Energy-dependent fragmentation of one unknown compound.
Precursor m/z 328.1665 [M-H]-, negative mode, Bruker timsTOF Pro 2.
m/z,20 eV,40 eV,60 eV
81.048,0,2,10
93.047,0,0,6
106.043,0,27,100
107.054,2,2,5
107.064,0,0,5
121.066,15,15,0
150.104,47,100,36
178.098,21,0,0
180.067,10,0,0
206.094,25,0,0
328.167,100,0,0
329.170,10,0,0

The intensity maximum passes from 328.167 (C18H22N3O3-) at low energy to 106.043 (C5H4N3-) at high energy.
Formula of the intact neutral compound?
C18H23N3O3
Q: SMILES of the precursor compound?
COc1cccc(COCC(=O)N2CCCC(c3ccn[nH]3)C2)c1
